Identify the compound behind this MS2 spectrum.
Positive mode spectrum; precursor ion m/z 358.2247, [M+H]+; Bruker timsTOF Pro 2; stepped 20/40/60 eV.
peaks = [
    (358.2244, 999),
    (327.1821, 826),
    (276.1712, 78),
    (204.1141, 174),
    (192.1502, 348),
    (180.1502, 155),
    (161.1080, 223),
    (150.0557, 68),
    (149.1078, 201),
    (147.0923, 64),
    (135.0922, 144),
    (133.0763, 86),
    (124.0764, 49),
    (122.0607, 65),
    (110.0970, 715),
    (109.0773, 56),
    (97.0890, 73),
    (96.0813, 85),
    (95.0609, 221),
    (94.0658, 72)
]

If [M+H]+ is correct, the neutral compound is 358.2247 - 1.0073 = 357.2174 Da.
10 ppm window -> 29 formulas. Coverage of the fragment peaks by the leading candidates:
C16H28FN5O3 -0.5 ppm, 93%
C19H27N5O2 +2.7 ppm, 100%
C14H28ClN9 +5.0 ppm, 99%
C17H26F3N5 +9.5 ppm, 95%
Evidence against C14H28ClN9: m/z 124.0764 is matched only by C7H10NO+ from C19H27N5O2.
C19H27N5O2 (+2.7 ppm, RDBE 9) gives the best fit to the product ions.
Identify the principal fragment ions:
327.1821 C18H23N4O2+, loss of methylamine (CH5N)
192.1502 C11H18N3+, loss of C8H10N2O2
161.1080 C10H13N2+, loss of C9H15N3O2
110.0970 C7H12N+, loss of C12H16N4O2
95.0609 C5H7N2+, loss of C14H21N3O2
Our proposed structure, CN1CCCC(CNC(=O)c2noc3c2CCCC3)C1c1ccnn1C, matches the formula C19H27N5O2.
